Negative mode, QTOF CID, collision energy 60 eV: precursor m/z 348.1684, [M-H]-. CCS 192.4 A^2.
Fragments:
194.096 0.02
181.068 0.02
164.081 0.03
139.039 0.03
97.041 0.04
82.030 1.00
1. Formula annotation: C16H23N5O4
2. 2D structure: c1(C(NC(=O)Nc2cc(C)on2)C2CCOCC2)nc(C(C)C)no1
